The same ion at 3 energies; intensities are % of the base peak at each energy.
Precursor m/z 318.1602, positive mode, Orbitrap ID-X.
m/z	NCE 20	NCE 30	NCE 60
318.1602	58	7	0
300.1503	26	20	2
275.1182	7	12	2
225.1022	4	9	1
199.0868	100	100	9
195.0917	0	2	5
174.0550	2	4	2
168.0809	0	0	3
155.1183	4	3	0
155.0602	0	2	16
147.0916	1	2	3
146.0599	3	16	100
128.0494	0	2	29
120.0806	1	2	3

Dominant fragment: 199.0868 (C12H11N2O+) at low energy, 146.0599 (C9H8NO+) at high energy.
What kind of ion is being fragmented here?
[M+H]+
Which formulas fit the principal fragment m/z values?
300.1503 C20H18N3+, 275.1182 C18H15N2O+, 199.0868 C12H11N2O+, 155.0602 C10H7N2+, 146.0599 C9H8NO+, 128.0494 C9H6N+
Which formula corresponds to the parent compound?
C20H19N3O
Top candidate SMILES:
O=C(c1ccc2ccccc2n1)N1CCN(c2ccccc2)CC1
